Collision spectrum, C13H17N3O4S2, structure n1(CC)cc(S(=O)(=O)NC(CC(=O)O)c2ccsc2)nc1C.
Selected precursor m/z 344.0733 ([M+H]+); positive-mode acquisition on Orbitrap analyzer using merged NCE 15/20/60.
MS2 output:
m/z, 相対強度, 帰属
56.049, 19, 
85.010, 26, C4H5S+
109.076, 6, C6H9N2+
113.005, 36, 
155.016, 9, C7H7O2S+
190.064, 100, C6H12N3O2S+
191.048, 15, 
344.073, 7, C13H18N3O4S2+
